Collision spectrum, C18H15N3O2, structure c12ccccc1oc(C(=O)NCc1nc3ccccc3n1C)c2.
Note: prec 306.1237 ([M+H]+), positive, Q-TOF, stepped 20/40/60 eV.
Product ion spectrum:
strong (>30%): 145.0767 306.1241
medium (5-30%): 77.0385 89.0387 145.0289
weak (<5%): 92.0501 103.0420 128.0498
CCS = 175.7
